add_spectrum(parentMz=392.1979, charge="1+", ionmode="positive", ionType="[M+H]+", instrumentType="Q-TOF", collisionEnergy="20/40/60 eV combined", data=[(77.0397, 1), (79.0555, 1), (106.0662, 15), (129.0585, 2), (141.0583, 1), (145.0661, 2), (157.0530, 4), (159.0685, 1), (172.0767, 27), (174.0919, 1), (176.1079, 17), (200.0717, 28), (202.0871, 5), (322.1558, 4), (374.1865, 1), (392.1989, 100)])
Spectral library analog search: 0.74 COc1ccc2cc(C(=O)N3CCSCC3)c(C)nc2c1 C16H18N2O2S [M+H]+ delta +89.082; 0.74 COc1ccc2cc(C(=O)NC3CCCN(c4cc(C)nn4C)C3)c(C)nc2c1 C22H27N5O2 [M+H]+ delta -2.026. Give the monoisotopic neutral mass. 391.1896. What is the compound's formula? C23H25N3O3. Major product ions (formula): 322.1558 C19H20N3O2+; 202.0871 C12H12NO2+; 200.0717 C12H10NO2+; 176.1079 C11H14NO+; 172.0767 C11H10NO+; 157.0530 C10H7NO+; 106.0662 C7H8N+. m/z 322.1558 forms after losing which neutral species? C4H6O. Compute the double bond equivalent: 13. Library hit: N-[(3-butanamidophenyl)methyl]-7-methoxy-2-methylquinoline-3-carboxamide. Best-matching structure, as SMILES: CCCC(=O)Nc1cccc(CNC(=O)c2cc3ccc(OC)cc3nc2C)c1.
